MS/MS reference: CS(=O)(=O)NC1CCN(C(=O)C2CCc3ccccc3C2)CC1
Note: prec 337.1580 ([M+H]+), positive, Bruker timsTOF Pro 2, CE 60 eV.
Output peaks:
large [30-100%] | 91.055 [C7H7+], 131.086 [C10H11+]
medium [5-30%] | 84.081 [C5H10N+], 115.054 [C9H7+], 116.062 [C9H8+], 129.070 [C10H9+]
